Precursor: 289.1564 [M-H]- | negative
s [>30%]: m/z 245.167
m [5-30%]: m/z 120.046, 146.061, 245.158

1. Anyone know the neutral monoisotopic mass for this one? 290.1630
2. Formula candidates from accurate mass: C13H23FN2O4 (-1.8 ppm), C16H22N2O3 (+2.2 ppm), C10H23N6O2P (+5.7 ppm); 14 CHNOPSFCl formulas within 10 ppm
3. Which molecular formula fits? C16H22N2O3
4. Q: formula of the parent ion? C16H21N2O3-
5. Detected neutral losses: CO2 (carbon dioxide) to 245.167
6. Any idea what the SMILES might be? NCC(NC(=O)c1ccc(C(=O)O)cc1)C1CCCCC1
7. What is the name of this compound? 4-[(2-amino-1-cyclohexylethyl)carbamoyl]benzoic acid
8. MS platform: Bruker timsTOF Pro 2
9. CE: 40 eV
10. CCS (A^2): 195.6
